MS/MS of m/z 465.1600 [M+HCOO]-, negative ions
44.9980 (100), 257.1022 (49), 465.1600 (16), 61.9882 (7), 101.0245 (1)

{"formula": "C18H28O11", "class": "Organooxygen compounds / Carbohydrates and carbohydrate conjugates", "groups": "ester, alcohol, methoxy, glycoside", "smiles": "COC(=O)C1=COC(OC2OC(CO)C(O)C(O)C2O)C2C(C)OC(OC)CC12", "reported_from": "Cornus officinalis, Sarracenia purpurea, Sarracenia alata", "instrument": "Orbitrap ID-X", "collision_energy": "15% (normalized)"}
